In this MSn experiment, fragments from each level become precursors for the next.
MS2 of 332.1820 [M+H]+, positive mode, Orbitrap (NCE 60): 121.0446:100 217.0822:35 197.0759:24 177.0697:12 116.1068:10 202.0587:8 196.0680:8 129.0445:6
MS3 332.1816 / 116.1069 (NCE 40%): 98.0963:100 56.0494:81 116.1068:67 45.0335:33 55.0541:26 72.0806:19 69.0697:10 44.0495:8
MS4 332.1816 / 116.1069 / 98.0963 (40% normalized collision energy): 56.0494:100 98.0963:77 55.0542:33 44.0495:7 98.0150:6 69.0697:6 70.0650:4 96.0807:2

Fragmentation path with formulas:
C20H24F2NO+, minus C14H10F2 gives C6H14NO+, minus H2O gives C6H12N+
1. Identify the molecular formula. C20H23F2NO
2. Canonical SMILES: CC(OCCN1CCCC1)(c1ccc(F)cc1)c1ccc(F)cc1
3. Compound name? 1-{2-[1,1-bis(4-fluorophenyl)ethoxy]ethyl}pyrrolidine
